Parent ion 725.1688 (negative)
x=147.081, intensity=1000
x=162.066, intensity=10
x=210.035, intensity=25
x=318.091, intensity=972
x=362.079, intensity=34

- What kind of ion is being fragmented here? [2M-H]-
- Monoisotopic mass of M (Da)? 363.0889
- Determine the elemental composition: C16H17N3O5S
- Main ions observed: 147.081 C10H11O-
- Functional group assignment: carboxylic acid; sulfonamide; benzene ring; pyrimidine
- Structure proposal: CC1(C)Cc2cc(S(=O)(=O)NCc3ncc(C(=O)O)cn3)ccc2O1
- MS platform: Bruker timsTOF Pro 2
- Which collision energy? 60 eV
- Collision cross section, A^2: 272.4
